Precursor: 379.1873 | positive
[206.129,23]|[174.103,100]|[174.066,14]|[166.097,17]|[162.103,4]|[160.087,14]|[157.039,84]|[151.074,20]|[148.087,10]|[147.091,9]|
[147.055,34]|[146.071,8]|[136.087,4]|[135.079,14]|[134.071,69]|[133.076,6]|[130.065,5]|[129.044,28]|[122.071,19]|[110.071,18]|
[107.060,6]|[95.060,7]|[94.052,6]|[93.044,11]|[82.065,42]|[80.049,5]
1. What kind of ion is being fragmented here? [M+H]+
2. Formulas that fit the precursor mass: C20H22N6O2 (-1.1 ppm), C22H31ClOS (+4.3 ppm), C15H30F3O5P (+4.6 ppm); 45 CHNOPSFCl formulas within 5 ppm
3. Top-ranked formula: C20H22N6O2
4. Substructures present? amide, methoxy, pyridine, pyrrolidine, pyrimidine
5. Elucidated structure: n1cc(C(=O)NCC2CC(OC)CN2c2cc(C)ncn2)cc2ccncc12
6. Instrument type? Orbitrap ID-X
7. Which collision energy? NCE 60%
